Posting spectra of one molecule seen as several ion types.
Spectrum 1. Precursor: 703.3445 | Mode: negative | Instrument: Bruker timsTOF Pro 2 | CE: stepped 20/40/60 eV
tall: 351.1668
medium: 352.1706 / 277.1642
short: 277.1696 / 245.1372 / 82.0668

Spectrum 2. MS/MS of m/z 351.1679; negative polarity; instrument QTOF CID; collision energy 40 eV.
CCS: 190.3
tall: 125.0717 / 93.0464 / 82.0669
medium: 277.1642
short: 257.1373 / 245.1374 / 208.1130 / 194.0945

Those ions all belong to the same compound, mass 352.1759 from 703.3445 as [2M-H]-, 352.1752 from 351.1679 as [M-H]-.
FORMULA	C16H24N4O5
FRAGMENTS	from the [M-H]- precursor, 194.0945 C9H12N3O2-; 125.0717 C6H9N2O-; 93.0464 C5H5N2-; 82.0669 C5H8N-
SMILES	COCCn1ccc(C(=O)N2CCN(C3(C(=O)O)CCOC3)CC2)n1
